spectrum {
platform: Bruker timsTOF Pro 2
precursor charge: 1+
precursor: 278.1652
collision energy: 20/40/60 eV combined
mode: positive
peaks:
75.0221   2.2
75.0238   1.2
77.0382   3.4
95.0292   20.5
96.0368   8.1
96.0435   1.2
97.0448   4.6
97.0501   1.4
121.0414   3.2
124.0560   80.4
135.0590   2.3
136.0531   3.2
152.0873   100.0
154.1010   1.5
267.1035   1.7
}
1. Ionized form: [M+H]+
2. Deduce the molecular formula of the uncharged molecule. C15H20FN3O
3. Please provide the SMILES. CCN(Cc1nc(C(C)(C)C)no1)c1cccc(F)c1
